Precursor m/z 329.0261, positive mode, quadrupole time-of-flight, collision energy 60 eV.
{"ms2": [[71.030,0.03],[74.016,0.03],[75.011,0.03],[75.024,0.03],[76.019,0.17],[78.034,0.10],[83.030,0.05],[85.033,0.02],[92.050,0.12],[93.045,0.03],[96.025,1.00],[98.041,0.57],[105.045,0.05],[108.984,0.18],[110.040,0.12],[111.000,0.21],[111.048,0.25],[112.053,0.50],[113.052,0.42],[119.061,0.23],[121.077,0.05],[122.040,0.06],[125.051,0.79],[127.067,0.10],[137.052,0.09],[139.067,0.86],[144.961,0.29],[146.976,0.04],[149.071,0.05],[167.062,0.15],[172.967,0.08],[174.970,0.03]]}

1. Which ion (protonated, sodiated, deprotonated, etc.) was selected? [M+H]+
2. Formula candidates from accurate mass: C14H11Cl2FN2O2 (+2.0 ppm), C8H12ClF3O8 (+4.7 ppm), C10H17O6PS2 (-4.9 ppm), C10H6F6N4S (-8.9 ppm); 115 CHNOPSFCl formulas within 10 ppm
3. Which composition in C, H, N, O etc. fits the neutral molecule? C14H11Cl2FN2O2
4. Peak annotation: 144.961 C6H3Cl2+, 139.067 C7H8FN2+, 125.051 C6H6FN2+, 119.061 C7H7N2+, 113.052 C5H6FN2+, 108.984 C6H2Cl+, 98.041 C5H5FN+, 96.025 C5H3FN+
5. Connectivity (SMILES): c1cc(OCC(=O)N(C)c2ncccc2F)c(Cl)cc1Cl
